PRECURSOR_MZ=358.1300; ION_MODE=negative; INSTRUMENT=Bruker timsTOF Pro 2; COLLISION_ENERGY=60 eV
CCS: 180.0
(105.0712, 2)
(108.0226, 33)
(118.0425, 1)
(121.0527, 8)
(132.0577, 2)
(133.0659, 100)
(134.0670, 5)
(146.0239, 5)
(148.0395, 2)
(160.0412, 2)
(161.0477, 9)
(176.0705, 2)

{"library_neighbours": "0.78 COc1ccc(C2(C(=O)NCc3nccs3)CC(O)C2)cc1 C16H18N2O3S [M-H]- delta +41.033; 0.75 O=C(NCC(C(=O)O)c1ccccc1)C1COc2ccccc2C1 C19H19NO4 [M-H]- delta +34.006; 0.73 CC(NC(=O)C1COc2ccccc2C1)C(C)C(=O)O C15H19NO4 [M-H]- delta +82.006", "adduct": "[M-H]-", "candidate_formulas": "C19H21NO6 (+1.1 ppm), C13H27Cl2N3O4 (-1.6 ppm), C11H24F2N5O2PS (+4.6 ppm), C14H25Cl2F2N3O (+8.4 ppm), C15H22F5NOS (+8.5 ppm); 69 CHNOPSFCl formulas within 10 ppm", "formula": "C19H21NO6", "smiles": "COc1ccc(OC(C)C(=O)Nc2ccc(OCC(=O)O)cc2C)cc1"}
